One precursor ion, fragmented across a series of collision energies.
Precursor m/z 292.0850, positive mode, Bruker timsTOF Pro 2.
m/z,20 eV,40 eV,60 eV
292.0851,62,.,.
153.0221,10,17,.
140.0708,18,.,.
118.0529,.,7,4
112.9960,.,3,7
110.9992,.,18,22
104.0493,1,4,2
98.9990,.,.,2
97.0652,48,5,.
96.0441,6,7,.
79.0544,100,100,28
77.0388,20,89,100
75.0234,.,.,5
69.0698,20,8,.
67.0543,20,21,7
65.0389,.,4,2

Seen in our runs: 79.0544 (C6H7+) tops the low-energy scan, 77.0388 (C6H5+) tops the high-energy scan.
1. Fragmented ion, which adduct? [M+H]+
2. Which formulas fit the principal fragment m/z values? 153.0221 C7H6ClN2+, 110.9992 C6H4Cl+, 97.0652 C6H9O+, 79.0544 C6H7+, 77.0388 C6H5+, 69.0698 C5H9+, 67.0543 C5H7+
3. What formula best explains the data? C14H14ClN3O2
4. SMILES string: OCC1C2CN(c3nc(-c4cccc(Cl)c4)no3)CC12
